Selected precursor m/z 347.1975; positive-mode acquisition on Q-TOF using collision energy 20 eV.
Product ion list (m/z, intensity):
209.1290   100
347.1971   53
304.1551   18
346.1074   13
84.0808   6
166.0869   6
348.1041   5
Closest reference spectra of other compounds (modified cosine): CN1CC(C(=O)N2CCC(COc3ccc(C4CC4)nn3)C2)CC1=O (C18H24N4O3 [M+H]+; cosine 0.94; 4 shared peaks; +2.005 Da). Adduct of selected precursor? [M+H]+. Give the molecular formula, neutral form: C19H26N2O4. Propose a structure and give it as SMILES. CCOc1ccccc1OC1CCN(C(=O)C2CC(=O)N(C)C2)CC1. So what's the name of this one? 4-[4-(2-ethoxyphenoxy)piperidine-1-carbonyl]-1-methylpyrrolidin-2-one.
